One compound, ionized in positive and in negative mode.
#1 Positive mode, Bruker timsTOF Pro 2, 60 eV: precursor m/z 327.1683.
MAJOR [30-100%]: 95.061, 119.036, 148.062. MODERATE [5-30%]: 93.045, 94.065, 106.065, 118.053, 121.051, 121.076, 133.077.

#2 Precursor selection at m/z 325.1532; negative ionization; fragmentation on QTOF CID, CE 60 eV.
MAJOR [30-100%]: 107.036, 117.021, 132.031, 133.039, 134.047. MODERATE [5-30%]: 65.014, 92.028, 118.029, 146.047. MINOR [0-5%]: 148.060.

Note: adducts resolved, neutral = 326.1610 from 327.1683 as [M+H]+, 326.1605 from 325.1532 as [M-H]-.
1. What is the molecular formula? C15H18N8O
2. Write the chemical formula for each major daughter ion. from the [M-H]- precursor, 134.047 C5H4N5-; 133.039 C7H5N2O-; 132.031 C5H2N5-; 117.021 C5HN4-; 65.014 C3HN2-
3. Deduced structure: N1(C)C(=O)CC(CNc2ncnc3[nH]ncc23)C1c1cnn(C)c1
